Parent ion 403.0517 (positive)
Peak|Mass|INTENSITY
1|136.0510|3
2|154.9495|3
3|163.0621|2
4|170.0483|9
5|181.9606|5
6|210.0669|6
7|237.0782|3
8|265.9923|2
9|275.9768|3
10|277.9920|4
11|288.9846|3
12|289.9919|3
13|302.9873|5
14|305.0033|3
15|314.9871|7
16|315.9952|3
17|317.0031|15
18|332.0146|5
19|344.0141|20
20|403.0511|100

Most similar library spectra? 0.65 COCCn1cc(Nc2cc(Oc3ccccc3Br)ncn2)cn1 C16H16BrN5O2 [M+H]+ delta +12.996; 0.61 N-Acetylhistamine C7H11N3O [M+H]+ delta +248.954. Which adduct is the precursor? [M+H]+. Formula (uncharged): C16H15BrN6O2. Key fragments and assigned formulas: 344.0141 C14H11BrN5O+; 332.0146 C13H11BrN5O+; 314.9871 C13H8BrN4O+; 170.0483 C8H4N5+; 136.0510 C6H6N3O+. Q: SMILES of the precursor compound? CNC(=O)Cn1cc(Nc2cc(Oc3ccccc3Br)ncn2)cn1. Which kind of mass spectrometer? Bruker timsTOF Pro 2. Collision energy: stepped 20/40/60 eV. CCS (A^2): 186.9.
